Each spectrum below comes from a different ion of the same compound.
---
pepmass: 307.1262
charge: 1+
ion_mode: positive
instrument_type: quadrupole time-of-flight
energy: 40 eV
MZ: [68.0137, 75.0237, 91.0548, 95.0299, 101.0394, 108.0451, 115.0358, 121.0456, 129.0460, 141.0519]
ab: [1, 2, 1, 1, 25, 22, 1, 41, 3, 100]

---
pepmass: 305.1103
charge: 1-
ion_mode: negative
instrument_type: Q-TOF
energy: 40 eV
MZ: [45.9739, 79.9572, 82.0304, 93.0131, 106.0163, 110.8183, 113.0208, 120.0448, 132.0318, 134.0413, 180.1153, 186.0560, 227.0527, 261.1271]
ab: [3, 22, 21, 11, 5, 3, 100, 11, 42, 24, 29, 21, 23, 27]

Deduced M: 306.1189 from 307.1262 as [M+H]+, 306.1176 from 305.1103 as [M-H]-.
{"formula": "C16H16F2N2O2", "fragments": "from the [M-H]- precursor, 134.0413 C8H5FN-, 132.0318 C7H4N2O-, 120.0448 C7H6NO-, 113.0208 C6H3F2-, 82.0304 C4H4NO-", "smiles": "Cc1onc(C2CC2)c1C(=O)NC(C)c1ccc(F)cc1F"}
